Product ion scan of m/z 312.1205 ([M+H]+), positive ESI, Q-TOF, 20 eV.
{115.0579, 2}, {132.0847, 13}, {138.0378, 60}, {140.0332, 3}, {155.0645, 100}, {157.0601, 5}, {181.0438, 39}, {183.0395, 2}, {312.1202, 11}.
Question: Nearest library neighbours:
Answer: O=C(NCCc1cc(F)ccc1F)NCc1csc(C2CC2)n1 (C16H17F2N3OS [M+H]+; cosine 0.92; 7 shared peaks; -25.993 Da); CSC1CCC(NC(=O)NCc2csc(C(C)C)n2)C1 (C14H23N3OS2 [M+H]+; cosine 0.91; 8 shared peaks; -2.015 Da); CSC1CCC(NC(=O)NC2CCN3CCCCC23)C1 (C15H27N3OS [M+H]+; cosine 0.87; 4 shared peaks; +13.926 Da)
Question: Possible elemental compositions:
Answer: C14H21N3OS2 (+2.0 ppm), C10H21N3O6S (-6.1 ppm), C14H15F6N (+7.6 ppm), C9H19FN5O4P (-8.5 ppm); 42 CHNOPSFCl formulas within 10 ppm
Question: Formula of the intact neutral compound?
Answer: C14H21N3OS2
Question: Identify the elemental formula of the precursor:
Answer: C14H22N3OS2+
Question: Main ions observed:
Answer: 181.0438 C8H9N2OS+; 155.0645 C7H11N2S+; 138.0378 C7H8NS+; 132.0847 C6H14NS+
Question: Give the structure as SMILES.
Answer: CSC1CCC(NC(=O)NCc2csc(C3CC3)n2)C1
